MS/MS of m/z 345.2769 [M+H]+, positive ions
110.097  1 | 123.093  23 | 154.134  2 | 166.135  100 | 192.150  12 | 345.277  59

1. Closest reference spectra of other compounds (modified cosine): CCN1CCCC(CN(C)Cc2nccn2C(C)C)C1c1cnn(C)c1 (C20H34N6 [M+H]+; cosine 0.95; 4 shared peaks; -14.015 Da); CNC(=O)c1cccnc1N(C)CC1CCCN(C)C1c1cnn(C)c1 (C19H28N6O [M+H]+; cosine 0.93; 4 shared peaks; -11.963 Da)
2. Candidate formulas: C16H33FN6O (-1.1 ppm), C21H35F3 (+1.6 ppm), C19H32N6 (+2.3 ppm), C23H36O2 (-5.5 ppm), C18H36N2O4 (+6.1 ppm); 8 CHNOPSFCl formulas within 10 ppm
3. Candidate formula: C19H32N6
4. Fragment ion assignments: 192.150 C11H18N3+, 166.135 C9H16N3+, 123.093 C7H11N2+
5. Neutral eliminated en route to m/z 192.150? C8H15N3
6. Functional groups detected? tertiary amine; piperidine; imidazole; pyrazole
7. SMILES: n1(C)cc(C2C(CN(C)Cc3nccn3C(C)C)CCCN2C)cn1
8. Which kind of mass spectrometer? Bruker timsTOF Pro 2
9. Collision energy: 20 eV
10. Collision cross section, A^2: 186.5
